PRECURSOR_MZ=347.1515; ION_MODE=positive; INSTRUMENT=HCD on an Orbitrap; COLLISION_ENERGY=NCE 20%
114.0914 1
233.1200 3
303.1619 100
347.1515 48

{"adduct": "[M+H]+", "candidate_formulas": "C11H27ClN4O4S (+0.2 ppm), C17H19FN4O3 (+0.3 ppm), C14H28F2O3S2 (-1.6 ppm), C17H27FO2S2 (+1.7 ppm); 37 CHNOPSFCl formulas within 5 ppm", "formula": "C17H19FN4O3", "fragments": "303.1619 C16H20FN4O+, 233.1200 C12H14FN4+", "smiles": "CC(C)(C(=O)O)C(=O)N1CCn2c(Cc3ccccc3F)nnc2C1"}
